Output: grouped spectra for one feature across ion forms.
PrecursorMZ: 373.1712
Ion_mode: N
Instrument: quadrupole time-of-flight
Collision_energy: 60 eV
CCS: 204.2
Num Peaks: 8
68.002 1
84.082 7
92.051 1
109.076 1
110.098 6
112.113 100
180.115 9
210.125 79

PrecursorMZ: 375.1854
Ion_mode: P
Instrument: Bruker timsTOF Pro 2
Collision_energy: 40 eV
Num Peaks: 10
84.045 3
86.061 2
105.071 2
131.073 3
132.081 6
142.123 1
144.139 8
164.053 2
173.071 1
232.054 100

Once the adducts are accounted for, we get 374.1785 from 373.1712 as [M-H]-; 374.1781 from 375.1854 as [M+H]+.
{"formula": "C19H26N4O2S", "fragments": "from the [M+H]+ precursor, 232.054 C11H10N3OS+, 144.139 C8H18NO+", "smiles": "Cc1cc(C)cc(-c2nnc(NC(=O)N3CCCOC(C(C)C)C3)s2)c1"}
